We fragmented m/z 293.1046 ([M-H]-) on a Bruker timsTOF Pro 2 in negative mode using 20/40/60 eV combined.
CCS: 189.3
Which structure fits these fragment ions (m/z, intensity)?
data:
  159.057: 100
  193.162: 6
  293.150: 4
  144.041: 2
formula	C16H14N4O2
smiles	O=C(NCc1ccccn1)Nc1cc(-c2ccccc2)on1
